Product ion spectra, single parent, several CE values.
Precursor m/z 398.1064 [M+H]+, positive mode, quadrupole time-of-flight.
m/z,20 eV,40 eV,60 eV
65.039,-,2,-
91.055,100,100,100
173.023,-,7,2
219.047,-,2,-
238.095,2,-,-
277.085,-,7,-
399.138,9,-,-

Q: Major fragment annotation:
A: 91.055 C7H7+
Q: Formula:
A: C21H19NO5S
Q: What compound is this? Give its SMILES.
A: O=C(c1cc2ccccc2oc1=O)N(Cc1ccccc1)C1CCS(=O)(=O)C1
